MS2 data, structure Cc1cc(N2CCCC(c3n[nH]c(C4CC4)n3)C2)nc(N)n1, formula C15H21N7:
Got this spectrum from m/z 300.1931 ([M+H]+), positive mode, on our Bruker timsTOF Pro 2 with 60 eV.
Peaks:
108.0562/100 C5H6N3+ | 137.0829/89 C6H9N4+ | 109.0637/53 C5H7N3+ | 163.0983/41 C8H11N4+ | 151.0981/36 C7H11N4+ | 160.0873/33 C9H10N3+ | 191.1297/33 C10H15N4+ | 67.0291/32 | 136.0873/31 C7H10N3+ | 125.0828/27 C5H9N4+ | 149.0822/26 C7H9N4+ | 92.0498/23 | 82.0528/23 | 83.0608/22 | 122.0717/21 C6H8N3+ | 176.1193/20 C10H14N3+ | 68.0496/19 C4H6N+ | 177.1146/18 C9H13N4+ | 123.0796/18 C6H9N3+ | 148.0879/17 C8H10N3+
Ion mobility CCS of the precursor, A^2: 174.1
